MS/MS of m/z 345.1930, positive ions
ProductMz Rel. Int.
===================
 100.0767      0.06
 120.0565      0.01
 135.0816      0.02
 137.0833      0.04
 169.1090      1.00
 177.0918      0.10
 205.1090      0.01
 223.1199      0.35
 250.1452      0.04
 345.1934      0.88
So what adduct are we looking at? [M+H]+. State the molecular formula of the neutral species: C18H24N4O3. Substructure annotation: amide, methoxy, benzene ring, pyrrolidine. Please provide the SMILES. c1(C2CC(OC)CN2C(=O)CCOc2cc(C)cc(C)c2)ncn[nH]1. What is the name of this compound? 3-(3,5-dimethylphenoxy)-1-[(2S,4R)-4-methoxy-2-(1H-1,2,4-triazol-5-yl)pyrrolidin-1-yl]propan-1-one. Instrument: Bruker timsTOF Pro 2. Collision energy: 20 eV. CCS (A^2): 180.9.
